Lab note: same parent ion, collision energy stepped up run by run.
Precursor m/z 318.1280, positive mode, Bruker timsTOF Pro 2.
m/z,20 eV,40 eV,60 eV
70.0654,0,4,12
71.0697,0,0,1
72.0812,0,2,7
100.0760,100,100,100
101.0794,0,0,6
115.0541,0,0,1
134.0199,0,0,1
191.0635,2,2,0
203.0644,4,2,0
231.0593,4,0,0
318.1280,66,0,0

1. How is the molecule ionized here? [M+H]+
2. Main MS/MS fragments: 100.0760 C5H10NO+, 70.0654 C4H8N+
3. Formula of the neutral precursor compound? C16H19N3O2S
4. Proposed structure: Cc1nc(NC(=O)CN2CCOCC2)sc1-c1ccccc1
